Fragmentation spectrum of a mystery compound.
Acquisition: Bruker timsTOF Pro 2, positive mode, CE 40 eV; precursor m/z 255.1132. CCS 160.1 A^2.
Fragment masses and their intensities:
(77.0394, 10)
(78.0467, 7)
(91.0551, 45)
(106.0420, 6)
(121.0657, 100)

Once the [M+H]+ adduct is accounted for, M = 255.1132 - 1.0073 = 254.1059 Da.
Mass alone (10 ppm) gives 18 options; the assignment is C15H14N2O2, error +1.6 ppm, RDBE 10.
With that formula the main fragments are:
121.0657 C8H9O+, loss of C7H6N2O
106.0420 C7H6O+, loss of C8H9N2O
91.0551 C7H7+, loss of C8H8N2O2; benzyl/tropylium
78.0467 C6H6+, loss of C9H9N2O2
77.0394 C6H5+, loss of C9H10N2O2; phenyl
Candidate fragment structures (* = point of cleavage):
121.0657 *Cc1cccc(OC)c1
106.0420 *c1cccc(OC)c1
91.0551 *Cc1cccc(*)c1
78.0467 *c1cccc(*)c1
Taken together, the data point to COc1cccc(Cn2ccc(C)c(C#N)c2=O)c1 (C15H14N2O2).
